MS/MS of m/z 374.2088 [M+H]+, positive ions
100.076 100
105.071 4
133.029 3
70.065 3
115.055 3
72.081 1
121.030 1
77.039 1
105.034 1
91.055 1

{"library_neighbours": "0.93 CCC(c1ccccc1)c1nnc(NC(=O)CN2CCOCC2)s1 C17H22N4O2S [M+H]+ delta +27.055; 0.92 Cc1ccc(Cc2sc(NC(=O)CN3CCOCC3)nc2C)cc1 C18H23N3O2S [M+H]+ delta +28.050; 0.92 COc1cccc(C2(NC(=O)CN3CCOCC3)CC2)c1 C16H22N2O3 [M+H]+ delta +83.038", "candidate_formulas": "C12H32ClN7O2S (-3.1 ppm), C11H29FN7O4P (+3.4 ppm), C20H27N3O4 (+3.7 ppm), C15H33F2N3OS2 (-4.8 ppm), C17H31N3O4S (-5.4 ppm); 54 CHNOPSFCl formulas within 10 ppm", "formula": "C20H27N3O4", "fragments": "133.029 C8H5O2+; 105.071 C8H9+; 100.076 C5H10NO+", "groups": "amide, tertiary amine, benzene ring, piperazine, morpholine", "smiles": "C=CCOc1ccccc1C(=O)N1CCN(C(=O)CN2CCOCC2)CC1", "instrument": "Bruker timsTOF Pro 2", "collision_energy": "60 eV", "ccs": "183.3"}
